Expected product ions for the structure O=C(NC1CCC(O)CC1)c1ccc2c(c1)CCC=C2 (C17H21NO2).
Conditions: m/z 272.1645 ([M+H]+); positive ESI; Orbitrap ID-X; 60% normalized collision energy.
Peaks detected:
>30%: 81.070 [C6H9+], 91.054 [C7H7+], 131.085 [C10H11+]
5-30%: 44.013 [CH2NO+], 79.054 [C6H7+], 116.062 [C9H8+], 128.062 [C10H8+], 129.070 [C10H9+], 147.080, 157.065 [C11H9O+]
<5%: 41.038 [C3H5+], 53.038 [C4H5+], 145.064 [C10H9O+], 174.091 [C11H12NO+]
